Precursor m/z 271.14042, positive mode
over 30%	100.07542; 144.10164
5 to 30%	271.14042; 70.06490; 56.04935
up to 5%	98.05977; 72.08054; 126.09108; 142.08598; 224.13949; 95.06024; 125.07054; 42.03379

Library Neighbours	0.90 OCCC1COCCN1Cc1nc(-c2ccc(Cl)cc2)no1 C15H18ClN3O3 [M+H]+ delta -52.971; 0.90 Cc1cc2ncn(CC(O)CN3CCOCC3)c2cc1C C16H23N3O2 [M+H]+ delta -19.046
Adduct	[M+H]+
Neutral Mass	270.1328
Formula	C11H18N4O4
Precursor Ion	C11H19N4O4+
Fragments	144.10164 C7H14NO2+, 100.07542 C5H10NO+, 98.05977 C5H8NO+, 70.06490 C4H8N+, 56.04935 C3H6N+
Class	Organoheterocyclic compounds > Azoles > Imidazoles
Smiles	Cc1ncc([N+](=O)[O-])n1CC(O)CN1CCOCC1
Name	Morinidazole (R enantiomer)
Instrument	Orbitrap ID-X
Collision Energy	merged NCE 20/30/60
